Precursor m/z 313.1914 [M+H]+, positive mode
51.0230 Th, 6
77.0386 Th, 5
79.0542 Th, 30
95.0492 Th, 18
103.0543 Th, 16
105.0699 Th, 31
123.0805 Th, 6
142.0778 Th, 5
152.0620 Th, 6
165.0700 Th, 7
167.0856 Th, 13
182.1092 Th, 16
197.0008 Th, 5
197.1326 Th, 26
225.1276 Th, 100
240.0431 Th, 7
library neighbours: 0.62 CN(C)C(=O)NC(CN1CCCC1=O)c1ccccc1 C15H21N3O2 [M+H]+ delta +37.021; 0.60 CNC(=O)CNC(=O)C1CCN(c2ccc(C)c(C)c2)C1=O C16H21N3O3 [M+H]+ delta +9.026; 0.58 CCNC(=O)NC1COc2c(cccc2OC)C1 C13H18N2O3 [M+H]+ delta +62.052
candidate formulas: C19H24N2O2 (+1.1 ppm), C16H25FN2O3 (-2.6 ppm), C14H25ClN6 (+3.8 ppm), C17H29O3P (-4.2 ppm); 14 CHNOPSFCl formulas within 5 ppm
formula: C19H24N2O2
fragments: 225.1276 C16H17O+; 105.0699 C8H9+; 79.0542 C6H7+
smiles: Cc1cc(C)cc(Oc2ccc(CNC(=O)C(C)N)cc2C)c1
instrument: Orbitrap ID-X, MSn scans merged into one pseudo-MS2
collision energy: NCE 20/30/40/60 merged
